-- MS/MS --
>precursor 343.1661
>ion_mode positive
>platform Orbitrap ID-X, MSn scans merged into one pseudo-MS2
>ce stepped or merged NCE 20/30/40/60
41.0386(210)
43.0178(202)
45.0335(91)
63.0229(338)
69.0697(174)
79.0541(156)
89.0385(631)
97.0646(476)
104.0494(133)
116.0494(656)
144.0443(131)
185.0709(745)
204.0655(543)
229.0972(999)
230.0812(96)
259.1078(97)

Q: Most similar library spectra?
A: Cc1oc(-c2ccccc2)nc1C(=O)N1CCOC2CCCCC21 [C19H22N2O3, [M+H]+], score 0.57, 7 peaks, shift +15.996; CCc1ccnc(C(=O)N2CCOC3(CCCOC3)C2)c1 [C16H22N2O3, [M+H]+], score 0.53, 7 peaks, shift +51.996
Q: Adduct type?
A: [M+H]+
Q: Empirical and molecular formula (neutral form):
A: C19H22N2O4
Q: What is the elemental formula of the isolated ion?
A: C19H23N2O4+
Q: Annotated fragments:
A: 229.0972 C13H13N2O2+, 204.0655 C11H10NO3+, 185.0709 C11H9N2O+, 116.0494 C8H6N+, 97.0646 C6H9O+
Q: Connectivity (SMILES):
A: Cc1oc(-c2ccccc2)nc1C(=O)N1CCOC2(CCCOC2)C1
